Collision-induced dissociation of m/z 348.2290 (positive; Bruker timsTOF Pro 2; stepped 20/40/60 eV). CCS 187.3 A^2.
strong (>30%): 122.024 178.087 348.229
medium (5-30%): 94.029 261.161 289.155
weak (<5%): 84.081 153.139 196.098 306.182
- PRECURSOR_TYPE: [M+H]+
- Which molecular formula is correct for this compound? C19H29N3O3
- Which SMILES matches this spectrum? CC(C)Cn1cccc(C(=O)N2CC(=O)N(C(C)C)C(C)(C)C2)c1=O
